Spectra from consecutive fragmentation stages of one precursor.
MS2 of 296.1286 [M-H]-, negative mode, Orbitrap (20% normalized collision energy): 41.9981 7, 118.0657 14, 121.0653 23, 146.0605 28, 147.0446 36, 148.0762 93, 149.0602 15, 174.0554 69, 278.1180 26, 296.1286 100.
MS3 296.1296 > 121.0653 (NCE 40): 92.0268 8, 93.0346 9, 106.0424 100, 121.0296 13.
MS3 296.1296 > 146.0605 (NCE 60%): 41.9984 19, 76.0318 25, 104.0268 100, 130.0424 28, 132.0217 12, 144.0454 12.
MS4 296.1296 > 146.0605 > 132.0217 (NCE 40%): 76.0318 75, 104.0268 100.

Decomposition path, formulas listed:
C18H18NO3- -(C10H9NO2)-> C8H9O-
C18H18NO3- -(C9H10O2)-> C9H8NO-
Formula	C18H19NO3
Smiles	COc1cccc(CC(=O)NC2c3ccccc3CC2O)c1
